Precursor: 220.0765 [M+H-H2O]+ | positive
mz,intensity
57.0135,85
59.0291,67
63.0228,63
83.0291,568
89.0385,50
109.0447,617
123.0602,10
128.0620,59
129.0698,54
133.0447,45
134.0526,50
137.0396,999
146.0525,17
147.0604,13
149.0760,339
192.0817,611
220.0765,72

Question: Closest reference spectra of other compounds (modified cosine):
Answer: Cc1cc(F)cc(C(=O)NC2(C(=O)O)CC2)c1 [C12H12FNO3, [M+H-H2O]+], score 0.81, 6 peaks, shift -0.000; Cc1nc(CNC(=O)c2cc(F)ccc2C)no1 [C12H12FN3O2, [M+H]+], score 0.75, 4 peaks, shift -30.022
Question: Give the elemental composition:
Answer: C12H12FNO3
Question: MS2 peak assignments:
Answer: 192.0817 C11H11FNO+, 137.0396 C8H6FO+, 109.0447 C7H6F+
Question: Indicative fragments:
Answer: 109.0447 = fluorobenzyl
Question: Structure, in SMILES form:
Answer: Cc1ccc(F)c(C(=O)NC2(C(=O)O)CC2)c1
Question: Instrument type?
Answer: Orbitrap ID-X, MSn scans merged into one pseudo-MS2
Question: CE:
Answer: stepped or merged NCE 20/30/40/60
